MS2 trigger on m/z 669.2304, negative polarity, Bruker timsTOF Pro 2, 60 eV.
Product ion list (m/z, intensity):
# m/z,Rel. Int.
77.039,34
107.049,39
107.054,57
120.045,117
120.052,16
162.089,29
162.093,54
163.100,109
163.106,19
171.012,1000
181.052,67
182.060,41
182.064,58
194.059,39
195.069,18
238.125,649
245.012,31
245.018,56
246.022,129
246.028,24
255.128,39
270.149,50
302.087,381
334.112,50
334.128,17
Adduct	[2M-H]-
Neutral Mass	335.1191
Formula	C17H21NO4S
Precursor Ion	C34H41N2O8S2-
Smiles	COc1ccccc1S(=O)(=O)N(CC(C)C)c1cccc(O)c1
Name	N-(3-hydroxyphenyl)-2-methoxy-N-(2-methylpropyl)benzene-1-sulfonamide
